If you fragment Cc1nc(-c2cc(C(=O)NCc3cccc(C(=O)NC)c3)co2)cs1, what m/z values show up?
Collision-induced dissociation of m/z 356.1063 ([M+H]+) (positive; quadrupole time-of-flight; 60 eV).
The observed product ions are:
less abundant (5–30 %): m/z 120.081 [C8H10N+] / 126.001
abundant (> 30 %): m/z 91.054 [C7H7+] / 94.995 / 119.050 [C8H7O+] / 136.022 [C7H6NS+] / 164.017 [C8H6NOS+] / 192.012 [C9H6NO2S+]
Ion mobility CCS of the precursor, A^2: 178.2
